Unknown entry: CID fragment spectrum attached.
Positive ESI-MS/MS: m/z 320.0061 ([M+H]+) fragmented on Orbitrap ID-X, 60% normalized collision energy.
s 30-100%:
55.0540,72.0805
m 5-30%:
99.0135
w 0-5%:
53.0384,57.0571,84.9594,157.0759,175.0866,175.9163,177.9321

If [M+H]+ is correct, the neutral compound is 320.0061 - 1.0073 = 318.9988 Da.
The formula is C10H14BrN3O2S (-0.6 ppm, RDBE 5).
The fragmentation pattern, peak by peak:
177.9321 C4H5BrNS+, loss of C6H10N2O2
99.0135 C4H5NS+, loss of C6H10BrN2O2
72.0805 C4H10N+, loss of C6H5BrN2O2S; valine immonium
57.0571 C3H7N+, loss of C7H8BrN2O2S
55.0540 C4H7+, loss of C6H8BrN3O2S
Fragmentation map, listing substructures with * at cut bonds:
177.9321 *Nc1cscc1Br
99.0135 *Nc1cscc1*
72.0805 *NC(*)C(C)C
55.0540 *C(*)C(C)C
Best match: C(C)(C)C(NC(=O)Nc1cscc1Br)C(N)=O [C10H14BrN3O2S]
